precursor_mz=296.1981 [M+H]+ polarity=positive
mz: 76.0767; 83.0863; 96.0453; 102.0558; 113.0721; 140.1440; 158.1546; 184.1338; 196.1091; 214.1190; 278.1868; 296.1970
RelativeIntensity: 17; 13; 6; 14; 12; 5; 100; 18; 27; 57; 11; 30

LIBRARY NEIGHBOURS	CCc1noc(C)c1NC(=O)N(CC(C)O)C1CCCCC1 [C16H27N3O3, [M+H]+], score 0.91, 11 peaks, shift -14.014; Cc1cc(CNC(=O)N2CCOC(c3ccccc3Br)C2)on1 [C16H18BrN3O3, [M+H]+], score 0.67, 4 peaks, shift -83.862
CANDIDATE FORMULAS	C14H30ClNO3 (-2.0 ppm), C15H25N3O3 (+4.2 ppm), C13H27F2N3S (+4.9 ppm), C12H29N3O3S (-7.2 ppm), C10H23F2N7O (-8.1 ppm); 14 CHNOPSFCl formulas within 10 ppm
FORMULA	C15H25N3O3
FRAGMENTS	214.1190 C9H16N3O3+, 196.1091 C9H14N3O2+, 184.1338 C10H18NO2+, 158.1546 C9H20NO+, 76.0767 C3H10NO+
GROUPS	alcohol; urea
SMILES	Cc1noc(C)c1NC(=O)N(CC(C)O)C1CCCCC1
INSTRUMENT	Bruker timsTOF Pro 2
COLLISION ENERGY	stepped 20/40/60 eV
CCS	173.6
